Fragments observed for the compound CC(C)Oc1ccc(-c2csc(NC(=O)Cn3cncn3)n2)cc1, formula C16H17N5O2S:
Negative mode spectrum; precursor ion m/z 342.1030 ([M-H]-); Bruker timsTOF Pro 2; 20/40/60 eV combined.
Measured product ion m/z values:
Peak m/z	Rel. Int.
108.0205	13
118.0299	8
150.0424	44
190.0208	19
217.0079	11
233.0753	10
299.0485	44
342.1033	100
Collision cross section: 191.0
